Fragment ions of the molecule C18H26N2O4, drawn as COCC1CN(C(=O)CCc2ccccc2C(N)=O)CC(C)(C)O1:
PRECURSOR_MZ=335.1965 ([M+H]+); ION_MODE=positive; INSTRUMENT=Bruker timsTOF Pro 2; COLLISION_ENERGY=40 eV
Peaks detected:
84.082:124[C5H10N+] 103.055:233[C8H7+] 128.108:67[C7H14NO+] 130.066:96[C9H8N+] 131.050:999[C9H7O+] 133.066:143[C9H9O+] 148.076:166[C9H10NO+] 159.045:415[C10H7O2+] 160.134:232[C8H18NO2+] 276.161:59[C16H22NO3+] 290.176:485[C17H24NO3+] 318.172:80[C18H24NO4+]
CCS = 180.9
